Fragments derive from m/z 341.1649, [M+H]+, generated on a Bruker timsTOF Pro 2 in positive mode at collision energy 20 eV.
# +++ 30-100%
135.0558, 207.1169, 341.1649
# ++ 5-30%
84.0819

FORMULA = C15H24N4O3S
SMILES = CCS(=O)(=O)N(C)C1CCN(C(=O)Nc2ccnc(C)c2)CC1
NAME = 4-(N-methylethanesulfonamido)-N-(2-methylpyridin-4-yl)piperidine-1-carboxamide
